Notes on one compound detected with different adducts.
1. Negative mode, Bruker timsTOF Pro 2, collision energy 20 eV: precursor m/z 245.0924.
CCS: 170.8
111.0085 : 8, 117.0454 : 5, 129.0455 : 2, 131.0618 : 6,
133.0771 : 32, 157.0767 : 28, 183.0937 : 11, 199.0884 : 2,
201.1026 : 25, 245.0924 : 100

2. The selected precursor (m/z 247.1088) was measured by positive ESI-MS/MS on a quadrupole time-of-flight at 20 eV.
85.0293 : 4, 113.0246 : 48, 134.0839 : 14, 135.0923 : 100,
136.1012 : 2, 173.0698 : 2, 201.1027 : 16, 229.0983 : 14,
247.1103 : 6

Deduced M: 246.0997 from 245.0924 as [M-H]-, 246.1015 from 247.1088 as [M+H]+.
FORMULA: C13H14N2O3
FRAGMENTS: from the [M+H]+ precursor, 229.0983 C13H13N2O2+, 201.1027 C12H13N2O+, 135.0923 C8H11N2+, 134.0839 C8H10N2+, 113.0246 C5H5O3+
SMILES: O=C(O)C1CC1C(=O)N1CCNc2ccccc21
